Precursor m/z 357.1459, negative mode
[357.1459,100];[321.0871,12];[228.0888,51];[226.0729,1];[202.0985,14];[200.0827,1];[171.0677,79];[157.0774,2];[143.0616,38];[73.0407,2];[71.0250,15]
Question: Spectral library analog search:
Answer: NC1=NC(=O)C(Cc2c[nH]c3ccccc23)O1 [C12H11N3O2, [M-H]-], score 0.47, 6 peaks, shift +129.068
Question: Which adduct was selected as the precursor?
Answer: [M-H]-
Question: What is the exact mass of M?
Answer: 358.1542
Question: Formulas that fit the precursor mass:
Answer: C12H28ClN4O4P (-1.4 ppm), C11H26N4O7S (+2.7 ppm), C20H18N6O (-2.9 ppm), C22H21F3O (-3.6 ppm); 35 CHNOPSFCl formulas within 5 ppm
Question: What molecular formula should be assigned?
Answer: C20H18N6O
Question: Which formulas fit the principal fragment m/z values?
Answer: 228.0888 C11H10N5O-, 202.0985 C11H12N3O-, 171.0677 C9H7N4-, 71.0250 C2H3N2O-
Question: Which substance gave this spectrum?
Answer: Rhosin
Question: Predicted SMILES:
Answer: c12cc(C=NNC(=O)C(N)Cc3c[nH]c4ccccc34)ccc1nccn2
Question: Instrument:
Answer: Orbitrap ID-X
Question: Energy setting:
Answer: NCE 20%
